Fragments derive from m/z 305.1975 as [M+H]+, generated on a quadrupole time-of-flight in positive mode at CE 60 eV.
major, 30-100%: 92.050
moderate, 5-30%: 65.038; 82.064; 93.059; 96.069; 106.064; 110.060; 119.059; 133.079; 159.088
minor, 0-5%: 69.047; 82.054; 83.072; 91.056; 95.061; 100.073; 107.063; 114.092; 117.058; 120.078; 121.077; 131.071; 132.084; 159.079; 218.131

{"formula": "C16H24N4O2", "smiles": "C1CN(CCN2CC(NCc3cccnc3)CC2=O)CCO1"}
